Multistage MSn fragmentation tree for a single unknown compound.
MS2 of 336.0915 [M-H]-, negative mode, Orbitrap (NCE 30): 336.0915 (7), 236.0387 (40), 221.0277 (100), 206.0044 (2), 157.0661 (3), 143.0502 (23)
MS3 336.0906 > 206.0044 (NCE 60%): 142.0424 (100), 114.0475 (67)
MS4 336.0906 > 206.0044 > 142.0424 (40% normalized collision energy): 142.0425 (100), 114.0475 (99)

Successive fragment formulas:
C16H18NO5S- -(C6H12NO2)-> C10H6O3S- -(O2S)-> C10H6O-
1. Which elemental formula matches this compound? C16H19NO5S
2. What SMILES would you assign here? COc1ccc(S(=O)(=O)NC(C(=O)O)C(C)C)c2ccccc12
